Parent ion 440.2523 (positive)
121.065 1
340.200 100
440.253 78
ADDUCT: [M+Na]+
FORMULA: C23H35N3O4
GROUPS: amide, aniline nitrogen, carbamate, benzene ring, piperidine, morpholine
SMILES: CN(Cc1ccccc1N1CCOCC1)C(=O)C1CCCN(C(=O)OC(C)(C)C)C1
INSTRUMENT: Bruker timsTOF Pro 2
COLLISION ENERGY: stepped 20/40/60 eV
CCS: 204.2
